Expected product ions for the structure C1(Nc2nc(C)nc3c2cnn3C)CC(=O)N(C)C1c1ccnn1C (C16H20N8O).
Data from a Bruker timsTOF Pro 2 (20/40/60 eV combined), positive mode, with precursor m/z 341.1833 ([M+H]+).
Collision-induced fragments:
164.0936: 100; 341.1840: 87; 178.0982: 84; 147.0655: 26; 121.0741: 16; 310.1417: 11; 150.1031: 10; 282.1468: 10; 119.0608: 9; 123.0659: 7; 96.0449: 7; 94.0655: 7
CCS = 183.4
